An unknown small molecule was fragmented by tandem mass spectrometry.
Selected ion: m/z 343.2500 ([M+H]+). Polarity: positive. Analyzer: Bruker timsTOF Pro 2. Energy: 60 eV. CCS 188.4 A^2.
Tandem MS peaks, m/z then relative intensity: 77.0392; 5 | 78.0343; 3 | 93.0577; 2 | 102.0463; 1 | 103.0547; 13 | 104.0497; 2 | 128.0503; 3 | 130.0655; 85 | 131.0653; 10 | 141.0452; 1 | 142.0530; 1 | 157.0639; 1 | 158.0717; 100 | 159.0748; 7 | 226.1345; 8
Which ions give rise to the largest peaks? 226.1345 C14H16N3+; 158.0717 C9H8N3+; 130.0655 C9H8N+. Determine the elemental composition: C20H30N4O. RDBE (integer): 8. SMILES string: CC(C)C(C)(O)CNCc1cn(C2CCCC2)nc1-c1ccccn1.
